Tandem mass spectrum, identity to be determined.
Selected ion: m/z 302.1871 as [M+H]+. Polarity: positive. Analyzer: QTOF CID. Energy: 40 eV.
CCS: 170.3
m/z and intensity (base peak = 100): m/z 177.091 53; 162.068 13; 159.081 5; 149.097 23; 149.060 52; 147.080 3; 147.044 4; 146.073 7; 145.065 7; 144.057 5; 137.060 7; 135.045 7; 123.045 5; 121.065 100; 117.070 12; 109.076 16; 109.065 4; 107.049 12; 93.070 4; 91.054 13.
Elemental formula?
C17H23N3O2
Annotated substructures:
methoxy; secondary amine; benzene ring; pyrazole
Enter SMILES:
C(CCNC1CCCOc2ccc(OC)cc21)n1cccn1
